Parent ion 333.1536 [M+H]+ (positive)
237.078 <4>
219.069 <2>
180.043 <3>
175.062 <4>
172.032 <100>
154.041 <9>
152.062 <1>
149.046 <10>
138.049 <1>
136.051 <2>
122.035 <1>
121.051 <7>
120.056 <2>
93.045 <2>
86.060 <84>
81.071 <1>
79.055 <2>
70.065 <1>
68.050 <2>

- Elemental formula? C14H19F3N4O2
- Groups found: urea, morpholine, pyrazole, trifluoromethyl
- SMILES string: Cn1cc(NC(=O)N2CCOCC2CC2CC2)c(C(F)(F)F)n1
- MS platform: Bruker timsTOF Pro 2
- CE: 60 eV
- Collision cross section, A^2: 168.7
